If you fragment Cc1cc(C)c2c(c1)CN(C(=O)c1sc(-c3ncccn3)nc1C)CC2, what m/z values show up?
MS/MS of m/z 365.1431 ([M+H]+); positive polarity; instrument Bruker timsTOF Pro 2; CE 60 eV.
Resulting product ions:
70.996|27;105.071|24 "C8H9+";106.041|100;123.002|53 "C5H3N2S+";128.063|20 "C10H8+";129.070|19 "C10H9+";130.075|51;145.089|19 "C10H11N+";
145.102|27 "C11H13+";155.076|35;160.113|25 "C11H14N+";170.098|40 "C12H12N+";173.084|40;176.029|92 "C8H6N3S+";178.044|97 "C8H8N3S+";204.024|85 "C9H6N3OS+"
